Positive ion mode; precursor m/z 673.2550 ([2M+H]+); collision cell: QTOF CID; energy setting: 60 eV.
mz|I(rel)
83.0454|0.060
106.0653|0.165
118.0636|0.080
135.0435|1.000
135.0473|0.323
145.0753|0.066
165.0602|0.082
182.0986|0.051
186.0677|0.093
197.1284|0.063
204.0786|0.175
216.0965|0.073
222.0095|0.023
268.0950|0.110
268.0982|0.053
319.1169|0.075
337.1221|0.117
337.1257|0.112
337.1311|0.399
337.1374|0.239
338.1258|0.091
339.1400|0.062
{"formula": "C18H16N4O3", "diagnostic_ions": "135.0435 = methylenedioxybenzyl or methoxybenzoyl", "smiles": "O=C(Cn1cncn1)N(Cc1ccc2c(c1)OCO2)c1ccccc1"}
